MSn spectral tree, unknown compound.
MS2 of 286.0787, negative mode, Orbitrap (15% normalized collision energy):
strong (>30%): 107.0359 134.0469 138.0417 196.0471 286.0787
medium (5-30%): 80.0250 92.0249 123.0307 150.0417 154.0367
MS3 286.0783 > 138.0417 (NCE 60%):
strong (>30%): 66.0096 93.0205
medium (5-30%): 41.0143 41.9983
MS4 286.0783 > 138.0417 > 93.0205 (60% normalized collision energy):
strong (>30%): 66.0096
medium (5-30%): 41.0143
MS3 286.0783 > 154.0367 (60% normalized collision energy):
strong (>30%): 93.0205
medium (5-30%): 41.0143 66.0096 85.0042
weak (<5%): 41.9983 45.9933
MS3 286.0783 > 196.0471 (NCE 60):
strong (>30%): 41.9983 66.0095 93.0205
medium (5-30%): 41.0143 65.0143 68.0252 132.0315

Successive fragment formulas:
C9H12N5O6- -(C5H8O5)-> C4H4N5O- -(CH3NO)-> C3HN4-
C9H12N5O6- -(C5H8O4)-> C4H4N5O2-
C9H12N5O6- -(C3H6O3)-> C6H6N5O3-
- Adduct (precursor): [M-H]-
- Molecular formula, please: C9H13N5O6
- Annotation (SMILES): Nc1ncnc(NC2OC(CO)C(O)C2O)c1[N+](=O)[O-]
- Assigned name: Clitocine
- Family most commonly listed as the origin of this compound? Tricholomataceae
